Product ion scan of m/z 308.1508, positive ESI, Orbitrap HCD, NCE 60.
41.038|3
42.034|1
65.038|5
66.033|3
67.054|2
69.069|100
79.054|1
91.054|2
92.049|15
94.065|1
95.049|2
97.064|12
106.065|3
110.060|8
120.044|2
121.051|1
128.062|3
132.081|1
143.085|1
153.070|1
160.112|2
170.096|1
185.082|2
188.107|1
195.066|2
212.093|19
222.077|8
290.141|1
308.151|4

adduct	[M+H]+
candidate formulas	C9H19ClFN9 (-0.2 ppm), C17H17N5O (+0.7 ppm), C12H17F4N5 (+4.9 ppm); 11 CHNOPSFCl formulas within 5 ppm
formula	C17H17N5O
fragments	222.077 C12H8N5+, 212.093 C11H10N5+, 110.060 C6H8NO+, 97.064 C6H9O+, 92.049 C6H6N+, 69.069 C5H9+, 65.038 C5H5+, 41.038 C3H5+
smiles	O=C(Nc1cccc(-c2ccc3nncn3n2)c1)C1CCCC1
